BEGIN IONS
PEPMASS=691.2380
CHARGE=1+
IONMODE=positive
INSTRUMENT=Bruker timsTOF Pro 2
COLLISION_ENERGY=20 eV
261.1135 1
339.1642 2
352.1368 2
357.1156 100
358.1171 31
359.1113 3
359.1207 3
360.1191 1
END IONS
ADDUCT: [2M+Na]+
NEUTRAL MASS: 334.1241
FORMULA: C16H16F2N4O2
SMILES: c1(F)cc(F)cc2c1CCN(C(=O)Nc1cc(COC)ncn1)C2
